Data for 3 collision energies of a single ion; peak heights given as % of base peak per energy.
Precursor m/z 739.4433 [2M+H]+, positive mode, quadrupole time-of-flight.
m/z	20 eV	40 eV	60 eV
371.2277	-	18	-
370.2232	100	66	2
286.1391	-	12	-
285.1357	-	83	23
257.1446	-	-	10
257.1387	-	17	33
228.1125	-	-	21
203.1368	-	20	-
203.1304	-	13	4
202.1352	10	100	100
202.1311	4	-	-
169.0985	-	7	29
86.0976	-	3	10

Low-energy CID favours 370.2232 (C20H28N5O2+), whereas high-energy CID favours 202.1352 (C12H16N3+).
Formula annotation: C20H27N5O2
Enter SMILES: O=C(CNC(=O)N1CCN(c2cccc3[nH]ccc23)CC1)N1CCCCC1
